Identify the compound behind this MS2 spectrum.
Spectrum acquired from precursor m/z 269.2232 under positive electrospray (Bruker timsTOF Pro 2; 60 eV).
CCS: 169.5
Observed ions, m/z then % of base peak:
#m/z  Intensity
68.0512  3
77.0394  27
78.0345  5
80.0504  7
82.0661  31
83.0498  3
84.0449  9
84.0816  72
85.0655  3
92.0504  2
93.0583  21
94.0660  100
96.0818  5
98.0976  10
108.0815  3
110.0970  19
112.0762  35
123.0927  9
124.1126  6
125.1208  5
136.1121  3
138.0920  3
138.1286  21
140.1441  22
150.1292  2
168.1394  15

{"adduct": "[M+H]+", "formula": "C15H28N2O2", "smiles": "CC(C)CN1CCC(C(=O)NCC2CCCO2)CC1", "name": "1-(2-methylpropyl)-N-[(oxolan-2-yl)methyl]piperidine-4-carboxamide"}
